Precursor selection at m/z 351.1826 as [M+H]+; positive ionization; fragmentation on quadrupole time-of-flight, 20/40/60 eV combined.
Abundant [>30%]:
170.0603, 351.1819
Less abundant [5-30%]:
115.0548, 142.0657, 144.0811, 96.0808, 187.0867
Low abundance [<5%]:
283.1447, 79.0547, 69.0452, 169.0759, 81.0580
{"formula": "C20H22N4O2", "smiles": "O=C(NC1CC(Cn2ccnc2)CC1O)c1c[nH]cc1-c1ccccc1", "name": "rac-N-[(1R,2R)-2-hydroxy-4-[(1H-imidazol-1-yl)methyl]cyclopentyl]-4-phenyl-1H-pyrrole-3-carboxamide"}
